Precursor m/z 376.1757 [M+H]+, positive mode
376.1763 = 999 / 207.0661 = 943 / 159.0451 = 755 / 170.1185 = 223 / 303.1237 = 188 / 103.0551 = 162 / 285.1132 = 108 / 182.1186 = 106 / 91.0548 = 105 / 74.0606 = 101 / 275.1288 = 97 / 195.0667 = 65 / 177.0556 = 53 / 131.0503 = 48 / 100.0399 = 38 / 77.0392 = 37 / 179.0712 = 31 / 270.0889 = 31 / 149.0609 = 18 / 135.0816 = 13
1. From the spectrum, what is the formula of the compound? C20H25NO6
2. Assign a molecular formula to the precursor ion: C20H26NO6+
3. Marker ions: 91.0548 = benzyl/tropylium
4. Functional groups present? lactone, amide, phenol, alcohol, methoxy, benzene ring
5. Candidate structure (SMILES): COc1c(C)c2c(c(O)c1CC=C(C)CCC(=O)N1CC(O)C1)C(=O)OC2
6. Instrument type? Bruker timsTOF Pro 2
7. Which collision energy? stepped 20/40/60 eV
8. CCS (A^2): 192.3
